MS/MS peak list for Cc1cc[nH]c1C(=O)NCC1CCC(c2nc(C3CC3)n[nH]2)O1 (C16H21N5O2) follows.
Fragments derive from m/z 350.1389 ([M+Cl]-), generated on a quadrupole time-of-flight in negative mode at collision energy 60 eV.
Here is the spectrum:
207.1302 5
207.1235 18 C10H15N4O-
189.1171 23
162.1052 14
148.0876 100 C8H10N3-
147.0802 12
122.0723 10 C6H8N3-
80.0502 9 C5H6N-
CCS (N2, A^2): 262.6
